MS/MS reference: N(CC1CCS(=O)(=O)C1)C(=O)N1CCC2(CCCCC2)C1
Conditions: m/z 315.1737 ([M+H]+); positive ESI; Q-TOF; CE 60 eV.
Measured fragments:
large, over 30%: 81.0698, 79.0542. medium, 5 to 30%: 166.1227, 138.1279, 123.1173, 122.0965, 95.0859, 93.0702, 86.0597, 77.0386, 67.0543. small, up to 5%: 124.1139, 121.1012, 110.0969, 109.1012, 98.0599.
